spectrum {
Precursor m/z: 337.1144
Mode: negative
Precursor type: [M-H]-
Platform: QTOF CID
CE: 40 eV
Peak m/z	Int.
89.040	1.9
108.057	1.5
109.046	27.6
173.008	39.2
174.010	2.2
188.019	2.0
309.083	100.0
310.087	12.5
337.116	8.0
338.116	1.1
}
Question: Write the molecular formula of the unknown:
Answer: C15H19FN4O2S
Question: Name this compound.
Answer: N-[(5-cyclobutyl-4-methyl-4H-1,2,4-triazol-3-yl)methyl]-3-fluoro-2-methylbenzene-1-sulfonamide
Question: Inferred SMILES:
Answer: Cc1c(F)cccc1S(=O)(=O)NCc1nnc(C2CCC2)n1C
